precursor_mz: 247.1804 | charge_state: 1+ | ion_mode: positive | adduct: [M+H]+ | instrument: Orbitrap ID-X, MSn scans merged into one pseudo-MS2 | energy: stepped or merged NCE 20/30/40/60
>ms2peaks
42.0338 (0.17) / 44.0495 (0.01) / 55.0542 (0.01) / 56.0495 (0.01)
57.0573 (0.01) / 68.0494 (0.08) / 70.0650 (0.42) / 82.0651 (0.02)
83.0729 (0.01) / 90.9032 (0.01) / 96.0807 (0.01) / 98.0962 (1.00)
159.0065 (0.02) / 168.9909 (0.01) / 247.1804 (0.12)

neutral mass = 246.1732
precursor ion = C15H23N2O+
fragments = 98.0962 C6H12N+; 70.0650 C4H8N+; 68.0494 C4H6N+; 42.0338 C2H4N+
formula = C15H22N2O
rdbe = 6
class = Organoheterocyclic compounds > Piperidines > Piperidinecarboxylic acids and derivatives
groups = amide; tertiary amine; benzene ring; piperidine
smiles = Cc1cccc(C)c1NC(=O)C1CCCCN1C
name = mepivacaine
